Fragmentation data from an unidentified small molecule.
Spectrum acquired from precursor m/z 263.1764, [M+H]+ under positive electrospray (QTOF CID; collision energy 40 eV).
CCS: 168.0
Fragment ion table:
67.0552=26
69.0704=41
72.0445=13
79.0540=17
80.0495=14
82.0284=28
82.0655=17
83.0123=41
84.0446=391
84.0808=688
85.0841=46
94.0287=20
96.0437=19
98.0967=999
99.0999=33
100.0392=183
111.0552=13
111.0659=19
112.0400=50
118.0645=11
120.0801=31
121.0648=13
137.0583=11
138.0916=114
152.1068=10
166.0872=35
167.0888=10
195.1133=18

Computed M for [M+H]+: 263.1764 - 1.0073 = 262.1691
Got 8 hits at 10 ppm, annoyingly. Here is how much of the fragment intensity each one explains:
C8H22N8S +1.2 ppm, 85%
C15H22N2O2 +3.8 ppm, 96%
C8H19FN8O +9.7 ppm, 91%
Annotation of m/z 112.0400 as C5H6NO2+ requires C15H22N2O2; C8H19FN8O cannot supply it.
Since C15H22N2O2 explains more fragment intensity than any rival, it was chosen (+3.8 ppm, RDBE 6).
Explained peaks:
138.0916 C8H12NO+, loss of C7H11NO
112.0400 C5H6NO2+, loss of C10H17N
100.0392 C4H6NO2+, loss of C11H17N
98.0967 C6H12N+, loss of C9H11NO2
84.0808 C5H10N+, loss of C10H13NO2
84.0446 C4H6NO+, loss of C11H17NO
69.0704 C5H9+, loss of C10H14N2O2
Proposed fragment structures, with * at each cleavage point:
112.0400 *C(=O)C1CC(=O)N(*)C1
98.0967 *CN(*)C1CCCC1
84.0808 *N1CC2(CC2)C1
84.0446 *C1CC(=O)N(*)C1
Best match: C1(N2CC(C(=O)N3CC4(CC4)C3)CC2=O)CCCC1 [C15H22N2O2]
